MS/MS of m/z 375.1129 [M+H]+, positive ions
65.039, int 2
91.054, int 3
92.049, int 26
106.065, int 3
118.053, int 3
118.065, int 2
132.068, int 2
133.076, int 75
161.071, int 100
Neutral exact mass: 374.1049. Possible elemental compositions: C17H18N4O4S (+2.0 ppm), C18H11FN8O (+4.4 ppm), C17H18F4N2OS (-5.3 ppm), C11H21Cl2FN6O3 (+5.3 ppm); 137 CHNOPSFCl formulas within 10 ppm. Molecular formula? C17H18N4O4S. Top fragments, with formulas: 161.071 C9H9N2O+, 133.076 C8H9N2+, 106.065 C7H8N+, 92.049 C6H6N+. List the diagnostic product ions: 91.054 = benzyl/tropylium. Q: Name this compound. 2-(3-methyl-2-oxo-2,3-dihydro-1H-1,3-benzodiazol-1-yl)-N-[4-(sulfamoylmethyl)phenyl]acetamide. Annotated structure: Cn1c(=O)n(CC(=O)Nc2ccc(CS(N)(=O)=O)cc2)c2ccccc21. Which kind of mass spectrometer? Bruker timsTOF Pro 2. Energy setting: 60 eV. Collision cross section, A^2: 180.6.
